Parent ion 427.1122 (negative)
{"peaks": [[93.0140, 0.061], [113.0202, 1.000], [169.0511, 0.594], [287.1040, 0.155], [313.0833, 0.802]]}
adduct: [M-H]-
neutral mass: 428.1197
candidate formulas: C23H14F2N6O (-0.6 ppm), C19H25ClF4O2S (-1.2 ppm), C20H23F3N2OS2 (-2.1 ppm), C16H29ClN2O5S2 (-2.7 ppm), C12H16F4N8O5 (+3.5 ppm); 130 CHNOPSFCl formulas within 5 ppm
formula: C23H14F2N6O
fragments: 287.1040 C16H11N6-, 113.0202 C6H3F2-, 93.0140 C6H2F-
smiles: O=C(Nc1cccc(-c2ccc3nnc(-c4ccncc4)n3n2)c1)c1c(F)cccc1F
instrument: Orbitrap ID-X
collision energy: 30% (normalized)
